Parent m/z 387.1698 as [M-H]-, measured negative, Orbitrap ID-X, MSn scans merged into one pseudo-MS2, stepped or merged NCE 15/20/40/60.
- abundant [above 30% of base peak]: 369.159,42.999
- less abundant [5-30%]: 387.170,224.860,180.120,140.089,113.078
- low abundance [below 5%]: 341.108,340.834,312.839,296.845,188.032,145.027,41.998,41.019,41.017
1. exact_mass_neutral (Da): 388.1781
2. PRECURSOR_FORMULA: C17H23BF3N2O4-
3. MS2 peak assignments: 369.159 C17H21BF3N2O3-; 180.120 C9H15BNO2-; 140.089 C6H11BNO2-; 113.078 C5H10BO2-; 42.999 BO2-
4. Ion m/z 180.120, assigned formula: C9H15BNO2-
5. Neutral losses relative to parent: H2O (water) to 369.159
6. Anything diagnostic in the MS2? 41.998 = cyanate
7. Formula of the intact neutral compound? C17H24BF3N2O4
8. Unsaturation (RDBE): 6
9. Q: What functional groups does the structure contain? amide, benzene ring, trifluoromethyl
10. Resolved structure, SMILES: CC(C)CC(NC(=O)C(C)(C)NC(=O)c1ccccc1C(F)(F)F)B(O)O
